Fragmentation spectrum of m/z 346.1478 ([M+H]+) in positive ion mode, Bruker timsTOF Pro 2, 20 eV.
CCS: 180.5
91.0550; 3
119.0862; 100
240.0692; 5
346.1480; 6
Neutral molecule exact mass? 345.1399. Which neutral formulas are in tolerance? C9H19ClF3N9 (+0.3 ppm), C19H23NO3S (+1.9 ppm), C9H21F2N7O3S (+3.1 ppm), C16H27NO3S2 (-7.9 ppm); 59 CHNOPSFCl formulas within 10 ppm. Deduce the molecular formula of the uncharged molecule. C19H23NO3S. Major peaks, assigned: 240.0692 C11H14NO3S+; 119.0862 C9H11+. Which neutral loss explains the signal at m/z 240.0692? C8H10. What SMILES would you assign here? CCc1ccc(CNC(=O)Cc2cccc(S(=O)(=O)CC)c2)cc1.
